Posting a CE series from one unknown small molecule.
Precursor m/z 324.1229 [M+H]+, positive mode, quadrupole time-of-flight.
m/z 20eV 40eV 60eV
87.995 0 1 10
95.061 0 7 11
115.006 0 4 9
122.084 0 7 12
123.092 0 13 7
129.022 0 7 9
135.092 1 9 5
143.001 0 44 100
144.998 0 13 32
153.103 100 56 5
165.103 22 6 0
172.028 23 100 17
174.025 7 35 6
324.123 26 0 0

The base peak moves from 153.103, C8H13N2O+, at the lowest energy to 143.001, C5H4ClN2O+, at the highest.
Assign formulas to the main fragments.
172.028 C6H7ClN3O+, 165.103 C9H13N2O+, 153.103 C8H13N2O+, 143.001 C5H4ClN2O+, 123.092 C7H11N2+, 122.084 C7H10N2+, 95.061 C5H7N2+
What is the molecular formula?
C14H18ClN5O2
Canonical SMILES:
COc1ncc(Cl)c(NCC2CCOC2c2ccnn2C)n1
What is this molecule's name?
5-chloro-2-methoxy-N-{[(2R,3S)-2-(1-methyl-1H-pyrazol-5-yl)oxolan-3-yl]methyl}pyrimidin-4-amine
